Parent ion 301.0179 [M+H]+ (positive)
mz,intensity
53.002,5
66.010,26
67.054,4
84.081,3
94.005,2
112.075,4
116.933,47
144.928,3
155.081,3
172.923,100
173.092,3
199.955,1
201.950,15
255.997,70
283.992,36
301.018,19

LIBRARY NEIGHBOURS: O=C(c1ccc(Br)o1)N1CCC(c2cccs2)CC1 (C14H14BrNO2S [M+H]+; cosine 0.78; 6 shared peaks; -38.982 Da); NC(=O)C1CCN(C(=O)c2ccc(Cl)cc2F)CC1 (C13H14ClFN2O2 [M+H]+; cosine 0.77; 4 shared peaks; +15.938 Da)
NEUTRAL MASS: 300.0110
FORMULA: C11H13BrN2O3
PRECURSOR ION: C11H14BrN2O3+
FRAGMENTS: 255.997 C10H11BrNO2+; 172.923 C5H2BrO2+; 116.933 C3H2Br+
NEUTRAL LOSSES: CH3NO (formamide (or NH3 + CO)) to 255.997
DIAGNOSTIC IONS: 84.081 = tetrahydropyridinium (piperidine type)
SMILES: NC(=O)C1CCN(C(=O)c2ccc(Br)o2)CC1
INSTRUMENT: Orbitrap ID-X, MSn scans merged into one pseudo-MS2
COLLISION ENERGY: NCE 20/30/40/60 merged
